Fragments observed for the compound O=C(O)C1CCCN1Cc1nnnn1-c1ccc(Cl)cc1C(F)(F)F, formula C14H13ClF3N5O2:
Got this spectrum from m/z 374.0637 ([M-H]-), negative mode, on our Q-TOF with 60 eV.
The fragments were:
68.9944	18
114.0562	14
143.0050	79
168.0006	24
194.0041	21
194.0137	16
198.9882	73
201.0222	10
217.9970	42
218.9926	100
219.0008	24
233.9931	61
CCS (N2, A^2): 169.9
